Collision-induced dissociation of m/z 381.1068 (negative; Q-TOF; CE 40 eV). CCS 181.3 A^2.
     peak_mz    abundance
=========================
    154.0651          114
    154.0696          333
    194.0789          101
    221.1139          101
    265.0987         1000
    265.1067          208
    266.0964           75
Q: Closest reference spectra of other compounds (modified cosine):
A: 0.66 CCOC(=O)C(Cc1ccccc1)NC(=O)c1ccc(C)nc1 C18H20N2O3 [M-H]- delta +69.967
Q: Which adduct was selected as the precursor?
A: [M+HCOO]-
Q: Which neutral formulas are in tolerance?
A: C17H15F3N2O2 (+0.1 ppm), C15H20N4OS2 (+2.2 ppm), C14H25ClN2OS2 (-3.2 ppm), C11H22F2O7S (+9.4 ppm); 80 CHNOPSFCl formulas within 10 ppm
Q: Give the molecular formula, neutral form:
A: C17H15F3N2O2
Q: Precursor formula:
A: C18H16F3N2O4-
Q: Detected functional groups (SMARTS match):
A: amide; alcohol; benzene ring; pyridine; pyrrolidine; trifluoromethyl
Q: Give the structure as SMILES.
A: O=C(c1cncc(-c2ccccc2)c1)N1CCC(O)(C(F)(F)F)C1
